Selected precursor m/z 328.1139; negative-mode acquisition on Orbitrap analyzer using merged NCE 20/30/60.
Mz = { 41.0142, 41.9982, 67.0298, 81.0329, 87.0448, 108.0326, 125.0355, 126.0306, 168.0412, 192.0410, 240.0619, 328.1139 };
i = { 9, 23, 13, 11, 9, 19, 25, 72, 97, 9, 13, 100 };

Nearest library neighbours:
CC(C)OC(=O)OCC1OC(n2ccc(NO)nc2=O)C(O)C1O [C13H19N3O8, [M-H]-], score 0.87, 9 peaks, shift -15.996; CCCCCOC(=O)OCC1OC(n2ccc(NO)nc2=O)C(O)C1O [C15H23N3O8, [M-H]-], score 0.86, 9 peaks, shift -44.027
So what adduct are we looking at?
[M-H]-
Mass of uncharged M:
329.1223
Formula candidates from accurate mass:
C14H20FN3O3S (+0.7 ppm), C13H19N3O7 (-3.4 ppm), C15H13F2N7 (+3.4 ppm), C19H17F2NO2 (-4.7 ppm); 26 CHNOPSFCl formulas within 5 ppm
Based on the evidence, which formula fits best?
C13H19N3O7
Assign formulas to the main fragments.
240.0619 C9H10N3O5-; 168.0412 C6H6N3O3-; 126.0306 C4H4N3O2-; 125.0355 C5H5N2O2-; 108.0326 C5H4N2O-; 81.0329 C3H3N3-; 67.0298 C3H3N2-; 41.9982 CNO-
Connectivity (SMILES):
CC(C)C(=O)OCC1OC(n2ccc(NO)nc2=O)C(O)C1O
